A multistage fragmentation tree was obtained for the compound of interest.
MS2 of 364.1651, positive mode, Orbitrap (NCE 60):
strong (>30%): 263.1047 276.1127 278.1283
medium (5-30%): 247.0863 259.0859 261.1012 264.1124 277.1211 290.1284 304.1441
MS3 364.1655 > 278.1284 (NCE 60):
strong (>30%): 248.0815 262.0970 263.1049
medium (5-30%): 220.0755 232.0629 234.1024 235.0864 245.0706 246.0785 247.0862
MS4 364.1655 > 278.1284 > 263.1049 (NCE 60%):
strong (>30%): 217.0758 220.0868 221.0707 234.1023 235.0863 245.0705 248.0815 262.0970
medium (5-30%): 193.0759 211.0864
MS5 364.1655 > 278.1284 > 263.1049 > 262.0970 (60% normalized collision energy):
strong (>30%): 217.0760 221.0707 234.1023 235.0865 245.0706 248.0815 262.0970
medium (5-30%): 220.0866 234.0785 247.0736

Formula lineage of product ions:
C21H22N3O3+ -(C4H6O2)-> C17H16N3O+ -(CH3)-> C16H13N3O+ -(H)-> C16H12N3O+
1. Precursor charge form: [M+H]+
2. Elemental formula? C21H21N3O3
3. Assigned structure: CNc1ncc(-c2ccc3c(=O)c(C(=O)O)cn(C4CC4)c3c2C)cc1C
4. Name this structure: Ozenoxacin
